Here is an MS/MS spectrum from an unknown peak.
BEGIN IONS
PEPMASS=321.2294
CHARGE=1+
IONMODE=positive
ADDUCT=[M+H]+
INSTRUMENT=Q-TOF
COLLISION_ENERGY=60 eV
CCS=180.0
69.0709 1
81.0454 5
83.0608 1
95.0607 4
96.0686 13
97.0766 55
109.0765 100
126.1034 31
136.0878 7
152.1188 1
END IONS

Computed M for [M+H]+: 321.2294 - 1.0073 = 320.2221
A 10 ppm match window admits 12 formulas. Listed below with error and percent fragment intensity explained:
C10H28N10S +0.7 ppm, 97%
C17H28N4O2 +2.8 ppm, 100%
C10H25FN10O +7.6 ppm, 100%
C12H26F2N8 -8.5 ppm, 97%
Coverage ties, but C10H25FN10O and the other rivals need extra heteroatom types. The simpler C17H28N4O2 is right (+2.8 ppm; RDBE 6).
Explained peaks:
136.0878 C7H10N3+, loss of C10H19NO2
126.1034 C6H12N3+, loss of C11H17NO2
109.0765 C6H9N2+, loss of C11H20N2O2
97.0766 C5H9N2+, loss of C12H20N2O2
96.0686 C5H8N2+, loss of C12H21N2O2
95.0607 C5H7N2+, loss of C12H22N2O2
81.0454 C4H5N2+, loss of C13H24N2O2
Pieces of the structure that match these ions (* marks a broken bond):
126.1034 *NCCc1nccn1C
109.0765 *CCc1nccn1C
97.0766 *Cc1nccn1C
96.0686 *Cc1nccn1C
All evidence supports C17H28N4O2 with the connectivity C(=O)(NCCc1nccn1C)C(C)NC(=O)CC1CCCCC1.
